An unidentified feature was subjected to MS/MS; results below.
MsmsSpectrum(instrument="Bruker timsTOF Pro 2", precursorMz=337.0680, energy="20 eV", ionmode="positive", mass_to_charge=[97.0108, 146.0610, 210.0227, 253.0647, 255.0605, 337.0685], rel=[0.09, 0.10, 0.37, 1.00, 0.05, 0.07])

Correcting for [M+H]+, the parent compound comes out at 337.0680 - 1.0073 = 336.0607 Da.
Of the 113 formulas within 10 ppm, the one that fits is C15H16N2O3S2 (+1.5 ppm, RDBE 9).
My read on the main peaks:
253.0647 C11H13N2O3S+, loss of C4H4S
210.0227 C9H8NO3S+, loss of C6H9NS
146.0610 C9H8NO+, loss of C6H9NO2S2
97.0108 C5H5S+, loss of C10H12N2O3S
Proposed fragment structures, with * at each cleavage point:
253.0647 *CN(C)S(=O)(=O)c1ccc2c(c1)C(=O)NCC2
210.0227 *S(=O)(=O)c1ccc2c(c1)C(=O)NCC2
146.0610 *c1ccc2c(c1)C(=O)NCC2
97.0108 *Cc1ccsc1
Our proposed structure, CN(Cc1ccsc1)S(=O)(=O)c1ccc2c(c1)C(=O)NCC2, matches the formula C15H16N2O3S2.
